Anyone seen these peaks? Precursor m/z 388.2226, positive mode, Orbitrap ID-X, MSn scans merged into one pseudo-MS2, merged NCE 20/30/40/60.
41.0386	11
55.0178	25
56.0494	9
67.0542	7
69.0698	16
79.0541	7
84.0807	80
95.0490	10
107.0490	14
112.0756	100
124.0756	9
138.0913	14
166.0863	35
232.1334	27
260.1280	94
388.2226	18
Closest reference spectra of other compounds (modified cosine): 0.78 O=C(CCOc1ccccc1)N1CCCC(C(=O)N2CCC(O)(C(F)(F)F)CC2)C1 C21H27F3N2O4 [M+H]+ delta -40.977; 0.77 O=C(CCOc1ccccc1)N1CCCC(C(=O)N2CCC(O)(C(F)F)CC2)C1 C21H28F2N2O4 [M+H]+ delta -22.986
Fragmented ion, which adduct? [M+H]+
Possible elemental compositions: C11H27F2N9O4 (-0.2 ppm), C17H33F3NO3P (+0.8 ppm), C21H29N3O4 (-1.2 ppm), C21H35ClFNS (-2.5 ppm), C14H34N3O7P (+4.9 ppm); 28 CHNOPSFCl formulas within 5 ppm
Which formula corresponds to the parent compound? C21H29N3O4
Interpreted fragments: 260.1280 C15H18NO3+; 232.1334 C14H18NO2+; 166.0863 C9H12NO2+; 112.0756 C6H10NO+; 107.0490 C7H7O+; 84.0807 C5H10N+; 69.0698 C5H9+; 55.0178 C3H3O+
SMILES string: c1(OCCC(=O)N2CCCC(C(=O)N3CCNC(=O)C3(C)C)C2)ccccc1
